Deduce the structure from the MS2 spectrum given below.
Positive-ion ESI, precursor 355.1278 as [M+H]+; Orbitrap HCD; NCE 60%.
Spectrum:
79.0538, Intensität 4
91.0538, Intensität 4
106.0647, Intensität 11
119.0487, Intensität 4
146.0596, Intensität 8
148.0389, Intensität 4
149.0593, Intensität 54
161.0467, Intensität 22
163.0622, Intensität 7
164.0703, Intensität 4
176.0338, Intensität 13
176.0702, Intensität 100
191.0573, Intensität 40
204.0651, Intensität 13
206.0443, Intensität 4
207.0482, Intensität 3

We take [M+H]+, so the intact neutral weighs 355.1278 - 1.0073 = 354.1205 Da.
Exam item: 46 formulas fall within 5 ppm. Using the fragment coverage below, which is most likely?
C13H19N6O4P 0.0 ppm, 99%
C14H19ClN6O3 -0.5 ppm, 99%
C17H20F2N2O2S -2.3 ppm, 100%
C19H18N2O5 -3.0 ppm, 99%
Rather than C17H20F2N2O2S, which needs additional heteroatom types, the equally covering C19H18N2O5 is selected (-3.0 ppm, RDBE 12).
Candidate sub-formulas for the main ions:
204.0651 C11H10NO3+, loss of C8H9NO2
191.0573 C10H9NO3+, loss of C9H10NO2
176.0702 C10H10NO2+, loss of C9H9NO3
176.0338 C9H6NO3+, loss of C10H13NO2
161.0467 C9H7NO2+, loss of C10H12NO3
Substructure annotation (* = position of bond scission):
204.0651 *C(=O)c1cc2c(OC)ccc(OC)c2[nH]1
176.0702 *c1cc2c(OC)ccc(OC)c2[nH]1
176.0338 *C(=O)NC(C(=O)O)c1ccccc1
Chemical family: Carboxylic acids and derivatives / Amino acids, peptides, and analogues
Verdict: COc1ccc(OC)c2[nH]c(C(=O)NC(C(=O)O)c3ccccc3)cc12 (formula C19H18N2O5).
